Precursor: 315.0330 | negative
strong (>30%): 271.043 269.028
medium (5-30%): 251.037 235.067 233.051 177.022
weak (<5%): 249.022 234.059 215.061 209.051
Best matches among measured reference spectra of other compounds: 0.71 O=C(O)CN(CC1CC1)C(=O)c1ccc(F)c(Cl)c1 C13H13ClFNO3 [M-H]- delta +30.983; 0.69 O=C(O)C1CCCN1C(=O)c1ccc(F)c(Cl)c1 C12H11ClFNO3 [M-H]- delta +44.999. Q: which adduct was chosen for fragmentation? [M-H]-. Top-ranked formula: C16H10ClFN2O2. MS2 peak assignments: 271.043 C15H9ClFN2-, 269.028 C15H7ClFN2-, 235.067 C15H8FN2-, 233.051 C15H6FN2-, 177.022 C9H6ClN2-. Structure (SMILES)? O=C(O)c1cc(Nc2ccc(F)cc2)c2cccc(Cl)c2n1. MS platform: Orbitrap ID-X. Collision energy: NCE 60.
